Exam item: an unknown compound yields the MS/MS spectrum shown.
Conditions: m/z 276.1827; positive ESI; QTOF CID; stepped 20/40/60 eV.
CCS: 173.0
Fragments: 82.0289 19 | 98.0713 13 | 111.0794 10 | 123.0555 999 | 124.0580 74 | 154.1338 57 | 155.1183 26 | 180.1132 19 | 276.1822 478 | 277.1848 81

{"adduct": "[M+H]+", "formula": "C14H21N5O", "name": "1,5-dimethyl-N-[1-methyl-3-(2-methylpropyl)-1H-pyrazol-5-yl]-1H-pyrazole-4-carboxamide", "smiles": "Cc1c(C(=O)Nc2cc(CC(C)C)nn2C)cnn1C"}
